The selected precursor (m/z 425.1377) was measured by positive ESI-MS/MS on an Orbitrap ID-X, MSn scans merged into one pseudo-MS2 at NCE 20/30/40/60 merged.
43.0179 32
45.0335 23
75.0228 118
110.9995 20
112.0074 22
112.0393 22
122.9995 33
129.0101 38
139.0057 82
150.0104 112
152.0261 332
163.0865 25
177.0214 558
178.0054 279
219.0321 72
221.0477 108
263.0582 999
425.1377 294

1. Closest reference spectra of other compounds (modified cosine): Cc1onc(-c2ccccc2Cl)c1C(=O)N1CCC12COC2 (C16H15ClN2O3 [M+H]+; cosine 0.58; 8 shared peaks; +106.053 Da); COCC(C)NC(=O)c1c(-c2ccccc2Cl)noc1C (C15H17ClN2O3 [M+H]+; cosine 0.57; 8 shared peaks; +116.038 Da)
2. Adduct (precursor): [M+H]+
3. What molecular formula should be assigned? C22H21ClN4O3
4. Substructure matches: amide, benzene ring, furan, pyrazole, aryl chloride
5. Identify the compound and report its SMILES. Cc1nn(CCNC(=O)c2c(-c3ccccc3Cl)noc2C)c(C)c1-c1ccco1
